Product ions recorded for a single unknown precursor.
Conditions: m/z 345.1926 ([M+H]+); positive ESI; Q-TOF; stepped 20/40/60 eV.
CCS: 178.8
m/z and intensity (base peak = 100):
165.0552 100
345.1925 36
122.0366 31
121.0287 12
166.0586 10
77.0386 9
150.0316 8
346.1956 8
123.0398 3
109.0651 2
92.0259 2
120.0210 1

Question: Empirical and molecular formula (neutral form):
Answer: C18H24N4O3
Question: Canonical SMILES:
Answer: CCn1cnnc1C1CCN(C(=O)c2cccc(OC)c2OC)CC1
